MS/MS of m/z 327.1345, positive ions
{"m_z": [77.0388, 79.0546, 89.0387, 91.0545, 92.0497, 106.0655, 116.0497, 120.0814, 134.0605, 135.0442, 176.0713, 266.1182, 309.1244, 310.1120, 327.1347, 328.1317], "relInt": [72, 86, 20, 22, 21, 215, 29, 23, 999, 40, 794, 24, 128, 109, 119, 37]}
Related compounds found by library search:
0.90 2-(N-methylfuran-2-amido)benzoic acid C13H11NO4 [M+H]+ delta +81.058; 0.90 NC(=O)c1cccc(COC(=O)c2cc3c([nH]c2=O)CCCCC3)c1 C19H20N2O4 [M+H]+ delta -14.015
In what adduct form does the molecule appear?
[M+H]+
Which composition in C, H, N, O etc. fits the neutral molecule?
C18H18N2O4
Deduced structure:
NC(=O)c1cccc(COC(=O)c2cc3c([nH]c2=O)CCCC3)c1
MS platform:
Bruker timsTOF Pro 2
Energy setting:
stepped 20/40/60 eV
CCS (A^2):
179.5
